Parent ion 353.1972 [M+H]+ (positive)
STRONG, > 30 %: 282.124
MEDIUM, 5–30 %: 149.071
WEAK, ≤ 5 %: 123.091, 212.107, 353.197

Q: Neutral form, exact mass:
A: 352.1899
Q: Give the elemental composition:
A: C20H24N4O2
Q: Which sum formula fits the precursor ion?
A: C20H25N4O2+
Q: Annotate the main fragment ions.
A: 282.124 C16H16N3O2+; 149.071 C8H9N2O+
Q: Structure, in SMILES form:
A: Cc1ccc(C(=O)NCC2CC2)cc1NC(=O)c1cnn2c1CCCC2
Q: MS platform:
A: Orbitrap ID-X
Q: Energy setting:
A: NCE 30
